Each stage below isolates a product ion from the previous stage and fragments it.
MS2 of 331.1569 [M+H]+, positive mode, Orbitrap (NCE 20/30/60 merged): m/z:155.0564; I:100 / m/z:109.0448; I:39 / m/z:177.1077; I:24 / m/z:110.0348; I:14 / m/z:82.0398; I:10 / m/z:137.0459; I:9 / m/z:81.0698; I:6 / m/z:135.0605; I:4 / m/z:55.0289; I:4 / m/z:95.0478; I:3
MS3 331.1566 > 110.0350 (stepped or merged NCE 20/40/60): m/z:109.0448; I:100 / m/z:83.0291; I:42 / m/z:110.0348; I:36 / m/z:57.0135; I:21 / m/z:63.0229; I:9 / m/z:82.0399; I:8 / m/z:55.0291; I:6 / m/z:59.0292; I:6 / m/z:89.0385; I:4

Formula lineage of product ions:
C17H20FN4O2+ -(C13H16FNO)-> C4H4N3O+
Q: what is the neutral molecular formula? C17H19FN4O2. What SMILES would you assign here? N(c1ncc(C(=O)NO)cn1)C1(c2cccc(F)c2)CCCCC1.
